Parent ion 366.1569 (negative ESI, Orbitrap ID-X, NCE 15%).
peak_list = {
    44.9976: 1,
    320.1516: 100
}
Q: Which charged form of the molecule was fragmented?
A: [M+HCOO]-
Q: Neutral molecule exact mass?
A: 321.1590
Q: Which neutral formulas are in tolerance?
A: C18H19N5O (-0.8 ppm), C10H23N7O3S (+1.2 ppm), C10H21ClFN9 (-1.7 ppm), C15H28FNOS2 (-2.9 ppm); 12 CHNOPSFCl formulas within 5 ppm
Q: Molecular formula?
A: C18H19N5O
Q: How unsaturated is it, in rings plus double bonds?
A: 12
Q: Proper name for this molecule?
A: 6-[4-(5-METHYL-4H-1,2,4-TRIAZOL-3-YL)PIPERIDINE-1-CARBONYL]QUINOLINE
Q: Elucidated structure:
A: Cc1nc(C2CCN(C(=O)c3ccc4ncccc4c3)CC2)n[nH]1
